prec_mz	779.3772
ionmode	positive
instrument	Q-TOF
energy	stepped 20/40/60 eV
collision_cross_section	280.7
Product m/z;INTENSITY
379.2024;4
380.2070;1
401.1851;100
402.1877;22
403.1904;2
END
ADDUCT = [2M+Na]+
NEUTRAL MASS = 378.1943
FORMULA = C23H26N2O3
PRECURSOR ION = C46H52N4NaO6+
